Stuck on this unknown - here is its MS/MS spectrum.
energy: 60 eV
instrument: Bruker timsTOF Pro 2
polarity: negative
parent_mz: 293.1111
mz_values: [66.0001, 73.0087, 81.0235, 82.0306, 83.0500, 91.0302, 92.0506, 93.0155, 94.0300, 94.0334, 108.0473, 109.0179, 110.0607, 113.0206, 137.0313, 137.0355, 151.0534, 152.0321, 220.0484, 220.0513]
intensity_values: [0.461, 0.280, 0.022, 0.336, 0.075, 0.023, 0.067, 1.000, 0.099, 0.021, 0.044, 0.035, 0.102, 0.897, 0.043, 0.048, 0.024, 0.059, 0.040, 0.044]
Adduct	[M-H]-
Formula	C15H16F2N2O2
Smiles	CCc1noc(C)c1C(=O)NC(C)c1ccc(F)c(F)c1
